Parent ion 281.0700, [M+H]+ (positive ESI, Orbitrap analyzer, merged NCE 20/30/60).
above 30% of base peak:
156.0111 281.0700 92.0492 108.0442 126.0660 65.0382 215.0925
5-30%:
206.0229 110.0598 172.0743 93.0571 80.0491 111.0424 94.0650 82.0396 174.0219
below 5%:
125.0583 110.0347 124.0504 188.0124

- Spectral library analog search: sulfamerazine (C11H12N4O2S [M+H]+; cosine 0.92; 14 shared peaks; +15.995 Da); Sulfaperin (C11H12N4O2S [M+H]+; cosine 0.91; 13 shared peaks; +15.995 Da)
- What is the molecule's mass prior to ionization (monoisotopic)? 280.0630
- Formulas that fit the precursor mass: C10H14ClFN2O4 (+0.4 ppm), C11H12N4O3S (-1.0 ppm), C7H16F3N2O2PS (+1.8 ppm); 22 CHNOPSFCl formulas within 5 ppm
- What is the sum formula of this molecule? C11H12N4O3S
- Peak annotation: 156.0111 C6H6NO2S+; 126.0660 C5H8N3O+; 92.0492 C6H6N+
- Groups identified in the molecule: methoxy, aniline nitrogen, sulfonamide, benzene ring, pyrimidine
- Compound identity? sulfameter
- What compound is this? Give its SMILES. COc1cnc(NS(=O)(=O)c2ccc(N)cc2)nc1
